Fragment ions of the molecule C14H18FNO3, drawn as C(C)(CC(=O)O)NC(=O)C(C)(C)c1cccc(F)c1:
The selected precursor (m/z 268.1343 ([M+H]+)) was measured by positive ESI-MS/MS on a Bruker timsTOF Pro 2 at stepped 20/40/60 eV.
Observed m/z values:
<5%	83.0293 / 182.0981 [C10H13FNO+] / 104.0710 [C4H10NO2+] / 268.1351 [C14H19FNO3+]
5-30%	208.1144 [C12H15FNO+] / 250.1247 [C14H17FNO2+]
>30%	137.0768 [C9H10F+] / 109.0453 [C7H6F+]
CCS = 158.9
